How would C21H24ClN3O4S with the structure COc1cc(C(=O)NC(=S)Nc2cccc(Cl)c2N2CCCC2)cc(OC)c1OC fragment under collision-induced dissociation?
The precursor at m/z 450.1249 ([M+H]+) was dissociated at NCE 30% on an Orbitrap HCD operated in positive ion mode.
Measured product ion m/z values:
  Peak m/z   Relative        Ion
   169.086          4   C9H13O3+
   184.993          7 C7H6ClN2S+
   195.066          6  C10H11O4+
   196.993         10 C8H6ClN2S+
   212.092          7 C10H14NO4+
   239.040        100 C11H12ClN2S+
